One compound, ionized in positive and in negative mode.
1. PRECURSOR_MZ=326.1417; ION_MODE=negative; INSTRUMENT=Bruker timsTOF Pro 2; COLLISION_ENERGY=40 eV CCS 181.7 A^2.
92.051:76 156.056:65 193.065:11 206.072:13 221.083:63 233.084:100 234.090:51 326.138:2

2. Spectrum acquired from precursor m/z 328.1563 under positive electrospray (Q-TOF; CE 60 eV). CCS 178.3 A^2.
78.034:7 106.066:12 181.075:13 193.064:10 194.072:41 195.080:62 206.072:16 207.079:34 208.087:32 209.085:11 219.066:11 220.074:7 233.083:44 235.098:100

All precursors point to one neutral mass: 327.1490 from 326.1417 as [M-H]-; 327.1490 from 328.1563 as [M+H]+.
Determine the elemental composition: C20H17N5
Peak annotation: from the [M-H]- precursor, 234.090 C14H10N4-, 233.084 C14H9N4-, 221.083 C13H9N4-, 206.072 C13H8N3-, 92.051 C6H6N-
Molecular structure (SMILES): Cc1cc(NCCc2ccccn2)n2c(nc3ccccc32)c1C#N
